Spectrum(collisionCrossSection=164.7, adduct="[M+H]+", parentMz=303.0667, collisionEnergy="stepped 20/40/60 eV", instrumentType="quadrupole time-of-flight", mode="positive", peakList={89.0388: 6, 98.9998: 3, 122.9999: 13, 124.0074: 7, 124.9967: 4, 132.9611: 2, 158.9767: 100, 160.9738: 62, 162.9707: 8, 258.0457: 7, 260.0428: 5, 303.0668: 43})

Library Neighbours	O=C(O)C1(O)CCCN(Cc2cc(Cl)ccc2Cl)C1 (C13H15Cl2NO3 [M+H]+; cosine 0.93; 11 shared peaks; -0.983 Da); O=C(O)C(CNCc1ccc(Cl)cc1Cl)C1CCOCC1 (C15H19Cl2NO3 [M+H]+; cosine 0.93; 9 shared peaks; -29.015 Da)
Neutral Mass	302.0589
Formula	C13H16Cl2N2O2
Fragments	258.0457 C12H14Cl2NO+; 158.9767 C7H5Cl2+; 122.9999 C7H4Cl+
Smiles	NC(=O)C1(O)CCCN(Cc2ccc(Cl)cc2Cl)C1
Name	1-[(2,4-dichlorophenyl)methyl]-3-hydroxypiperidine-3-carboxamide
